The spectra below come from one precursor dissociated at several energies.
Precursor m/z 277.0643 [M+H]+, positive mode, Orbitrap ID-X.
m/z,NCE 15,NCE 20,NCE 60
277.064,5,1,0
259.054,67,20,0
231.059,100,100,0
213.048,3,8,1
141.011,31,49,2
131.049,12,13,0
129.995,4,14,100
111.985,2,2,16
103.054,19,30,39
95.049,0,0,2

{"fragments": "259.054 C13H11N2O2S+; 231.059 C12H11N2OS+; 141.011 C5H5N2OS+; 131.049 C9H7O+; 111.985 C4H2NOS+; 103.054 C8H7+", "formula": "C13H12N2O3S", "smiles": "O=C(NCC(C(=O)O)c1ccccc1)c1cscn1"}
